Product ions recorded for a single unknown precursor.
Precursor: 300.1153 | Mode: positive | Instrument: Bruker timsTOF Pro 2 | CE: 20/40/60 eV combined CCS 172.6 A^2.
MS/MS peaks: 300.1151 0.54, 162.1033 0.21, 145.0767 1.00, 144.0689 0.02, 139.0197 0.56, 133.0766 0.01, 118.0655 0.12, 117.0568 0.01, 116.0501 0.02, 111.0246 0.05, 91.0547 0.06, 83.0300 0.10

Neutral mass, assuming [M+H]+: 300.1153 - 1.0073 = 299.1080 Da.
32 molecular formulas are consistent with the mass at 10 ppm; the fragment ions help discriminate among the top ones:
C13H15F2N3O3 -0.4 ppm, 100%
C9H14FN9S +1.1 ppm, 100%
C14H19FNO3P -2.1 ppm, 100%
C16H14FN3O2 +3.4 ppm, 100%
C11H15ClFN7 +6.3 ppm, 100%
Fragment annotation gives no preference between C16H14FN3O2 and C13H15F2N3O3; C16H14FN3O2 is the formula (+3.4 ppm, RDBE 11).
My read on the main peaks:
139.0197 C7H4FO2+, loss of C9H11N3
111.0246 C6H4FO+, loss of C10H11N3O
83.0300 C5H4F+, loss of C11H11N3O2
The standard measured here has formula C16H14FN3O2 and structure Cc1cccc2[nH]c(CNC(=O)c3ccc(O)cc3F)nc12.
